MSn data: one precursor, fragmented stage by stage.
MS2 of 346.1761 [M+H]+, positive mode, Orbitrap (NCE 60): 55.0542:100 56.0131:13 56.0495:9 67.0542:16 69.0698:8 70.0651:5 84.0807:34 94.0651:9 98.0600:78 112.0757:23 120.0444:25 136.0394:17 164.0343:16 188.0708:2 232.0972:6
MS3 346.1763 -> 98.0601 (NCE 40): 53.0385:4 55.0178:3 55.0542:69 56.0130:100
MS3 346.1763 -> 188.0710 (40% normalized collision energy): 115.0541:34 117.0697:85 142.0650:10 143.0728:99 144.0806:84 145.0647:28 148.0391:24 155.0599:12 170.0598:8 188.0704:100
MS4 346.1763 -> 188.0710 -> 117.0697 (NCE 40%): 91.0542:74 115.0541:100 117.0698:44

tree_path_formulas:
C18H24N3O4+ -(C13H16N2O3)-> C5H8NO+
C18H24N3O4+ -(C7H14N2O2)-> C11H10NO2+
Formula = C18H23N3O4
Smiles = O=C(O)c1ccc(NC(=O)C2CCN(C(=O)N3CCCC3)CC2)cc1
